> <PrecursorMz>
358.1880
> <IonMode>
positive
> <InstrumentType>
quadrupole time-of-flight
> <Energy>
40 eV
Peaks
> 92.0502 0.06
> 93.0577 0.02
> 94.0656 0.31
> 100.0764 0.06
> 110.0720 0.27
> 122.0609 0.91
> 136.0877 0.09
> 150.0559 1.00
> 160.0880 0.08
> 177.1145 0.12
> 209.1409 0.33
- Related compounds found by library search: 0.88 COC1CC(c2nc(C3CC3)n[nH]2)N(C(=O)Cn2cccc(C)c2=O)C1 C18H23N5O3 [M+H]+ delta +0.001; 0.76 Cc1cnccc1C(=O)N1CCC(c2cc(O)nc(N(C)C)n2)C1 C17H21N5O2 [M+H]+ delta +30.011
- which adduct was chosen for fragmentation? [M+H]+
- Molecule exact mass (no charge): 357.1801
- Formula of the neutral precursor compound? C18H23N5O3
- Annotate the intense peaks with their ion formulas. 209.1409 C10H17N4O+; 150.0559 C8H8NO2+; 122.0609 C7H8NO+
- functional_groups: amide, methoxy, pyridine, pyrrolidine
- Deduced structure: COC1CC(c2nc(C3CC3)n[nH]2)N(C(=O)Cn2ccc(C)cc2=O)C1
